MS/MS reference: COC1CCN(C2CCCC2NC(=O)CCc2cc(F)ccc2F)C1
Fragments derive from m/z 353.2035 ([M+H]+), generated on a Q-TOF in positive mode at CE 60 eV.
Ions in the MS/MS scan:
65.039   0.021 (C5H5+) / 67.055   0.192 (C5H7+) / 70.066   0.032 (C4H8N+) / 75.023   0.025 (C6H3+) / 84.081   0.718 (C5H10N+) / 101.039   0.222 (C8H5+) / 103.055   0.042 (C8H7+) / 121.045   0.430 (C8H6F+) / 123.061   0.076 (C8H8F+) / 124.056   0.021 / 127.036   0.544 (C7H5F2+) / 136.112   0.042 (C9H14N+) / 141.052   1.000 (C8H7F2+) / 186.073   0.091 (C9H10F2NO+)
Collision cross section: 177.3
